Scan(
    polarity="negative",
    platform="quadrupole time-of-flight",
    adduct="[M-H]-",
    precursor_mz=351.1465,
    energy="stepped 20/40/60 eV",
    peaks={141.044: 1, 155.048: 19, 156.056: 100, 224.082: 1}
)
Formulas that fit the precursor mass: C10H22FN8O3P (+0.4 ppm), C19H20N4O3 (+0.7 ppm), C17H19F3N4O (+7.6 ppm), C16H24N4O3S (-8.9 ppm); 60 CHNOPSFCl formulas within 10 ppm
Deduce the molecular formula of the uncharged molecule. C19H20N4O3
Major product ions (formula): 156.056 C9H6N3-
What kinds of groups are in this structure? amide; benzene ring; indole; pyrrolidine
Structure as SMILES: O=C(C1CCC(c2nc(-c3cc4ccccc4[nH]3)no2)O1)N1CCCC1
Proper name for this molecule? rac-2-{5-[(2R,5S)-5-(pyrrolidine-1-carbonyl)oxolan-2-yl]-1,2,4-oxadiazol-3-yl}-1H-indole
